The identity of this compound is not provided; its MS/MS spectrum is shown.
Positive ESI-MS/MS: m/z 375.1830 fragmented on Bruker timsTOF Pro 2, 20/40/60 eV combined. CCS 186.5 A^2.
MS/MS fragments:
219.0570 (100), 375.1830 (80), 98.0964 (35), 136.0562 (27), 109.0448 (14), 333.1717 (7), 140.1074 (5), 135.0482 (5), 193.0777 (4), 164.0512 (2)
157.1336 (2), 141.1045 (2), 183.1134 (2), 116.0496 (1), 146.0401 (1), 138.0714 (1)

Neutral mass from [M+H]+: 375.1830 - 1.0073 = 374.1757 Da.
Searched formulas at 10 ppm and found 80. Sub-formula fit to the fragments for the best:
C19H23FN4O3 +0.8 ppm, 99%
C12H23FN10OS -1.0 ppm, 99%
C13H24FN8O2P +3.6 ppm, 99%
Tie-break: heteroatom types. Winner C19H23FN4O3 (+0.8 ppm, RDBE 10); runner-up C12H23FN10OS needs more element kinds.
Working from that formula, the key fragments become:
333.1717 C17H22FN4O2+, loss of ketene (C2H2O)
219.0570 C11H8FN2O2+, loss of C8H16N2O
193.0777 C10H10FN2O+, loss of C9H14N2O2
140.1074 C8H14NO+, loss of C11H10FN3O2
109.0448 C7H6F+, loss of C12H18N4O3; fluorobenzyl
98.0964 C6H12N+, loss of C13H12FN3O3
Pieces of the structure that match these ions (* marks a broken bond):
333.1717 *N1CCC(CNC(=O)c2nn(-c3ccc(F)cc3C)cc2O)CC1
219.0570 *C(=O)c1nn(-c2ccc(F)cc2C)cc1O
193.0777 *c1nn(-c2ccc(F)cc2C)cc1O
140.1074 *CC1CCN(C(C)=O)CC1
Candidate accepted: CC(=O)N1CCC(CNC(=O)c2nn(-c3ccc(F)cc3C)cc2O)CC1, C19H23FN4O3.
